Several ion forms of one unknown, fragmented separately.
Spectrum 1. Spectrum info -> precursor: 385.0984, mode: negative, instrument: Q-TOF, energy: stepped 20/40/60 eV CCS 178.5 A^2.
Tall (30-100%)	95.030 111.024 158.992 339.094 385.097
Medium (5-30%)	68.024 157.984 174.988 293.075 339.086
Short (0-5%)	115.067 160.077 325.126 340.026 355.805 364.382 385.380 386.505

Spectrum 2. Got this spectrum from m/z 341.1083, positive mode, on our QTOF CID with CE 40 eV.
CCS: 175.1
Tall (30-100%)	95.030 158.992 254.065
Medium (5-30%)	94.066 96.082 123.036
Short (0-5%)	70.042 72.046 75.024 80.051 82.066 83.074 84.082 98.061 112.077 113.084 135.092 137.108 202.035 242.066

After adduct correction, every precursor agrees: 340.1002 from 385.0984 as [M+HCOO]-, 340.1010 from 341.1083 as [M+H]+.
formula	C14H17FN4O3S
fragments	from the [M+HCOO]- precursor, 339.094 C14H16FN4O3S-; 95.030 C6H4F-; 68.024 C2H2N3-
smiles	O=S(=O)(c1cccc(F)c1)N1CCCC(O)(Cn2ccnn2)C1
